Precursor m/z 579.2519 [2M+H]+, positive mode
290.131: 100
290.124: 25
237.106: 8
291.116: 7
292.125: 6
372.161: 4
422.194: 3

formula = C15H16FN3O2
precursor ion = C30H33F2N6O4+
instrument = Bruker timsTOF Pro 2
collision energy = 40 eV
